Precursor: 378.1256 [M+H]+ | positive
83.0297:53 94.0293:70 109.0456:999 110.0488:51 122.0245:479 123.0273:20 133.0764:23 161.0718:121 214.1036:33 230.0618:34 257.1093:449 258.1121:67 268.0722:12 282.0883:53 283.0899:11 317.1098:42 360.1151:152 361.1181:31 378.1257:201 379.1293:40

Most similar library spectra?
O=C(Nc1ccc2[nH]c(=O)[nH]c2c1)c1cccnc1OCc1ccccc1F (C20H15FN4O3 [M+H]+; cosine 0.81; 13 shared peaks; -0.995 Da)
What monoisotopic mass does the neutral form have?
377.1176
Candidate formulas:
C21H16FN3O3 (+2.0 ppm), C12H23Cl2F2N5O2 (-3.6 ppm), C29H15N (-5.6 ppm); 121 CHNOPSFCl formulas within 10 ppm
Which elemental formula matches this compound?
C21H16FN3O3
Identify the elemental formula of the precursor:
C21H17FN3O3+
Which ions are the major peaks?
360.1151 C21H15FN3O2+, 317.1098 C20H14FN2O+, 282.0883 C15H12N3O3+, 230.0618 C13H9FNO2+, 109.0456 C7H6F+
Are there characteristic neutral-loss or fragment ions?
109.0456 = fluorobenzyl
Write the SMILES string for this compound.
O=C1NCc2ccc(NC(=O)c3cccnc3OCc3ccccc3F)cc21
Compound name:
2-[(2-fluorophenyl)methoxy]-N-(3-oxo-2,3-dihydro-1H-isoindol-5-yl)pyridine-3-carboxamide
MS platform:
Bruker timsTOF Pro 2
CE:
stepped 20/40/60 eV
Collision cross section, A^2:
192.2
